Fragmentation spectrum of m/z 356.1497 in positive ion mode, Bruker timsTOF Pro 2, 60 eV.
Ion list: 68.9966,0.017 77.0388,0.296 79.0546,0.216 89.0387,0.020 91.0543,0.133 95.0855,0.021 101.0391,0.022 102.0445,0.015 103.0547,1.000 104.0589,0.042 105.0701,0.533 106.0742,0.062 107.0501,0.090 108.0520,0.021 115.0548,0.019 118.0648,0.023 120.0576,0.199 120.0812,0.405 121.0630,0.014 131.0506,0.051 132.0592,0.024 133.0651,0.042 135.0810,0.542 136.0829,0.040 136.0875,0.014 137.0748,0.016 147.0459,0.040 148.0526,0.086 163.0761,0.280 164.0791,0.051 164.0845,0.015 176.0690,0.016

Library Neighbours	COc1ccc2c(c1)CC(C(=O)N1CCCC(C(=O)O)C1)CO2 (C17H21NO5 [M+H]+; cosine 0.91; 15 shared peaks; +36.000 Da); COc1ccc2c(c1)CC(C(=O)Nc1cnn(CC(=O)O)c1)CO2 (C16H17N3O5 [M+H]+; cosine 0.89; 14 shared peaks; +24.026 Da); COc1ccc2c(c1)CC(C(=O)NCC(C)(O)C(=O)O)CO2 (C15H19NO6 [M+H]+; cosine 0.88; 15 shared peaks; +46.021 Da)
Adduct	[M+H]+
Formula	C20H21NO5
Precursor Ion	C20H22NO5+
Fragments	135.0810 C9H11O+; 105.0701 C8H9+; 103.0547 C8H7+
Rdbe	11
Smiles	COc1ccc2c(c1)CC(C(=O)NCC(C(=O)O)c1ccccc1)CO2
Name	3-[(6-methoxy-3,4-dihydro-2H-1-benzopyran-3-yl)formamido]-2-phenylpropanoic acid
